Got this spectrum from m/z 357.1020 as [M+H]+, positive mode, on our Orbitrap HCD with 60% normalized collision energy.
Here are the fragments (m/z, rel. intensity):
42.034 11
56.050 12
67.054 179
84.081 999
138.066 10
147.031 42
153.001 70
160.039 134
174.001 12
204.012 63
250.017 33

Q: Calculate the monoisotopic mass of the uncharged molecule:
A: 356.0943
Q: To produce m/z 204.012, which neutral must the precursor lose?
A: C7H11N3O
Q: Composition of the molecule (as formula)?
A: C17H16N4O3S
Q: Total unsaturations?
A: 12
Q: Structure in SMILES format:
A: c1(C2(N)CCCC2)noc(-c2csc(-c3ccc4c(c3)OCO4)n2)n1
Q: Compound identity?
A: 1-{5-[2-(1,3-dioxaindan-5-yl)-1,3-thiazol-4-yl]-1,2,4-oxadiazol-3-yl}cyclopentan-1-amine
